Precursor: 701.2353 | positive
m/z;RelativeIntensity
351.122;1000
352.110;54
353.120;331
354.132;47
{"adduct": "[2M+H]+", "neutral_mass": "350.1146", "formula": "C16H19ClN4O3", "rdbe": "9", "instrument": "Bruker timsTOF Pro 2", "collision_energy": "20 eV", "ccs": "244.4"}
